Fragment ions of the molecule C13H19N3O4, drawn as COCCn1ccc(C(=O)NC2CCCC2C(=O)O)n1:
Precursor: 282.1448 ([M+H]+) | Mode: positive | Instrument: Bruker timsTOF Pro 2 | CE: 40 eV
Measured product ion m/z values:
strong (>30%): 95.050 153.066
medium (5-30%): 95.024
weak (<5%): 109.040 121.040 152.083
